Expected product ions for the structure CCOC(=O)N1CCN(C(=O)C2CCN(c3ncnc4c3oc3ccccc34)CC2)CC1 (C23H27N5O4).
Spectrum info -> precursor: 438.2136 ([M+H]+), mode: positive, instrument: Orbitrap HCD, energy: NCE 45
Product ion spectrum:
masses: [252.113, 280.108, 198.066, 438.212, 366.191, 224.082, 410.181, 159.112, 250.098, 113.071]
heights: [1000, 866, 618, 346, 212, 52, 51, 39, 27, 21]
ann: ["C15H14N3O+", "C16H14N3O2+", "C11H8N3O+", "C23H28N5O4+", "C20H24N5O2+", "C13H10N3O+", "C21H24N5O4+", "C7H15N2O2+", "C15H12N3O+", "C5H9N2O+"]
